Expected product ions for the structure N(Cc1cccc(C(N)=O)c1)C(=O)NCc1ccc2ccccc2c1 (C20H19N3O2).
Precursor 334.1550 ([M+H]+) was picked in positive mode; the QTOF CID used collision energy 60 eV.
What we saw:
77.0405 2
89.0391 7
115.0551 44
141.0705 100
228.0978 4
Collision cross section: 244.1
